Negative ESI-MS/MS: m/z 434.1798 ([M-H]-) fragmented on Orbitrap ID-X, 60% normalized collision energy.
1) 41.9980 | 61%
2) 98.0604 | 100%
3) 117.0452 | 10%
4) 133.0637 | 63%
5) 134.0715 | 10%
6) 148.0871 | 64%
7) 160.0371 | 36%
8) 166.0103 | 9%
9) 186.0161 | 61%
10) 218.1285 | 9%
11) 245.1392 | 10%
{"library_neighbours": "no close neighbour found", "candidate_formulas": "C21H36Cl2NO2P (+2.3 ppm), C21H24F3N5O2 (-2.6 ppm), C19H32ClFN3O3P (+3.9 ppm); 70 CHNOPSFCl formulas within 5 ppm", "formula": "C21H24F3N5O2", "fragments": "148.0871 C8H10N3-, 133.0637 C7H7N3-, 98.0604 C5H8NO-", "groups": "amide, urea, benzene ring, imidazole, trifluoromethyl", "smiles": "Cn1c(CNC(=O)C2CCC2)nc2c1CN(C(=O)Nc1ccc(C(F)(F)F)cc1)CC2"}
